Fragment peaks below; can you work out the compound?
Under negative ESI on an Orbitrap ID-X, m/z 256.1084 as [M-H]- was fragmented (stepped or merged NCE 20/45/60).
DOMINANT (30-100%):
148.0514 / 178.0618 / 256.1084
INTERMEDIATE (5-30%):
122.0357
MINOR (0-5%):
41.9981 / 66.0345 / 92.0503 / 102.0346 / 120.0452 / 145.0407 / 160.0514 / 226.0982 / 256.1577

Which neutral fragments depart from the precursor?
C6H6 (benzene) to 178.0618
Suggest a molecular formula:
C14H15N3O2
Suggested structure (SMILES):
O=C(Nc1cc(C2CCCO2)n[nH]1)c1ccccc1
So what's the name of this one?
N-[3-(oxolan-2-yl)-1H-pyrazol-5-yl]benzamide
